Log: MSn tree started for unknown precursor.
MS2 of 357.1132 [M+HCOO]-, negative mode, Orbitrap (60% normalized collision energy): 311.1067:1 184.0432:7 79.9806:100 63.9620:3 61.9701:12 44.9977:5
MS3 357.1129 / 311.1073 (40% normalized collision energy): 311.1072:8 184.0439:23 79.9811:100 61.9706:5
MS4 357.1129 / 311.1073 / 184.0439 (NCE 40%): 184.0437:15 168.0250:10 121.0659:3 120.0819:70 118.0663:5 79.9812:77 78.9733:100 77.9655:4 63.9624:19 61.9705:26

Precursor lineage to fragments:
C15H21N2O6S-, minus CH2O2 gives C14H19N2O4S-, minus C6H9NO2 gives C8H10NO2S-
Question: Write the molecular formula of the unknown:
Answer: C14H20N2O4S
Question: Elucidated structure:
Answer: Cc1cc(S(N)(=O)=O)cc(C(=O)NCC2CCCO2)c1C
